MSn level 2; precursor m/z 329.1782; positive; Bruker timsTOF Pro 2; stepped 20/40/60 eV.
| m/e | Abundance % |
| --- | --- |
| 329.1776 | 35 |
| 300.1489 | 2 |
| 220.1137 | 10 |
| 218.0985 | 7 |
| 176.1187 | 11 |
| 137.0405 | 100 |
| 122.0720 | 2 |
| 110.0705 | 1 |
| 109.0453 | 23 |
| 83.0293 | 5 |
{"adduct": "[M+H]+", "candidate_formulas": "C18H21FN4O (+3.0 ppm), C10H25FN6O3S (+5.0 ppm), C17H25FO5 (+7.1 ppm), C13H24N6O2S (+8.5 ppm); 38 CHNOPSFCl formulas within 10 ppm", "formula": "C18H21FN4O", "fragments": "176.1187 C10H14N3+, 137.0405 C8H6FO+, 109.0453 C7H6F+", "diagnostic_ions": "109.0453 = fluorobenzyl", "smiles": "Cc1cccc(C(=O)N2CCC(n3ncc4c3CNC4)CC2)c1F"}
